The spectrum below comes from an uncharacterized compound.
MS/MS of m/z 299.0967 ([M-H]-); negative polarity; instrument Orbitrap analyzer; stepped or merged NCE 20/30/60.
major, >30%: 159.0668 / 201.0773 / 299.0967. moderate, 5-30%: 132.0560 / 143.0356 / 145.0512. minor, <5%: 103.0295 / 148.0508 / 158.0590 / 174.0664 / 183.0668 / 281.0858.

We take [M-H]-, so the intact neutral weighs 299.0967 + 1.0073 = 300.1040 Da.
Within 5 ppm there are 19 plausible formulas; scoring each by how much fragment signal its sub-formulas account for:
C15H16N4OS -1.7 ppm, 100%
C12H14F2N4O3 +1.9 ppm, 97%
C7H18ClFN8S -2.6 ppm, 71%
C7H15ClF2N8O +4.8 ppm, 71%
Selected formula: C15H16N4OS (error -1.7 ppm, RDBE 10).
Annotated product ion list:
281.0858 C15H13N4S-, loss of water (H2O)
201.0773 C10H9N4O-, loss of C5H6S
159.0668 C8H7N4-, loss of C7H8OS
158.0590 C8H6N4-, loss of C7H9OS
145.0512 C7H5N4-, loss of C8H10OS
143.0356 C7H3N4-, loss of C8H12OS
132.0560 C7H6N3-, loss of C8H9NOS
Q: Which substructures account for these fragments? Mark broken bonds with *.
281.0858 *C(C)(CNc1ncnc2cnccc12)Cc1ccsc1
201.0773 *C(C)(O)CNc1ncnc2cnccc12
159.0668 *CNc1ncnc2cnccc12
158.0590 *CNc1ncnc2cnccc12
Answer: C15H16N4OS, CC(O)(CNc1ncnc2cnccc12)Cc1ccsc1
